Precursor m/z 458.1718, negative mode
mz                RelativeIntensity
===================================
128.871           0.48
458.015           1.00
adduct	[M+Cl]-
formula	C21H25N7O3
rdbe	13
instrument	Orbitrap ID-X
collision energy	merged NCE 20/30/60
